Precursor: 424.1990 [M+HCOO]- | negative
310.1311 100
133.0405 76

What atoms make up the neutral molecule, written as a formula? C21H25N5O2
Assign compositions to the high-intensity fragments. 310.1311 C16H16N5O2-, 133.0405 C7H5N2O-
Structure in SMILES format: CN(C)c1cc(CNC(=O)c2ccc3c(c2)[nH]c(=O)n3C2CCCC2)ccn1
Which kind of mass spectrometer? Orbitrap ID-X
Collision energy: 60% (normalized)
